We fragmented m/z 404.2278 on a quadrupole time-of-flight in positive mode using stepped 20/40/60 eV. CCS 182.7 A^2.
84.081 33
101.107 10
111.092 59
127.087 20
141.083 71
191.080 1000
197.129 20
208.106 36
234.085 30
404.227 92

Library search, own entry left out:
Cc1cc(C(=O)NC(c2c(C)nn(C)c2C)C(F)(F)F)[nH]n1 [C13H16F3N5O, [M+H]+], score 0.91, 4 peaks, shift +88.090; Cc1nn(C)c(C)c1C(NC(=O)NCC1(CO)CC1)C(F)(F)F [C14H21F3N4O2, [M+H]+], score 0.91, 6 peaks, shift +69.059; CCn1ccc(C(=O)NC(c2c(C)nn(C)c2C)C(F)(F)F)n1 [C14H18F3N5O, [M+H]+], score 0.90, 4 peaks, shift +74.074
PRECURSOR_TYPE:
[M+H]+
Top-ranked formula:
C18H28F3N5O2
Annotated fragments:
208.106 C8H13F3N3+, 191.080 C8H10F3N2+, 111.092 C6H11N2+
Count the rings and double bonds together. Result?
6
Tentative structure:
Cc1nn(C)c(C)c1C(NC(=O)NC1CCN(C(=O)C(C)C)CC1)C(F)(F)F
